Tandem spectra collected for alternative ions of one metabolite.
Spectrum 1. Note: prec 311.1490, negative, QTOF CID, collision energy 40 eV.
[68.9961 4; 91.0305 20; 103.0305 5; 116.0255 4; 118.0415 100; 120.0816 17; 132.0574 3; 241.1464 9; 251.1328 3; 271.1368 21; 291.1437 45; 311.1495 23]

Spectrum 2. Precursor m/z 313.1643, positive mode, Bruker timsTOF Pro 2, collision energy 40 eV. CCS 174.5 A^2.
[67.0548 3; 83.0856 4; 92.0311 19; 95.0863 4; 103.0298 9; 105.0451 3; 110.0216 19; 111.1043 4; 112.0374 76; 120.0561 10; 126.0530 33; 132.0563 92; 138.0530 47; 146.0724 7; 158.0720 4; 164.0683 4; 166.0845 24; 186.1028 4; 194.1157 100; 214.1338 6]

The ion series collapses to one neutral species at 312.1563 from 311.1490 as [M-H]-; 312.1570 from 313.1643 as [M+H]+.
1. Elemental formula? C15H19F3N4
2. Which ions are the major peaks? from the [M+H]+ precursor, 194.1157 C9H15F3N+, 138.0530 C5H7F3N+, 132.0563 C7H6N3+, 126.0530 C4H7F3N+, 112.0374 C3H5F3N+
3. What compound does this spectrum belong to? 6-({2-[1-(2,2,2-trifluoroethyl)piperidin-4-yl]ethyl}amino)pyridine-3-carbonitrile
4. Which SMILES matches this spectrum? N#Cc1ccc(NCCC2CCN(CC(F)(F)F)CC2)nc1
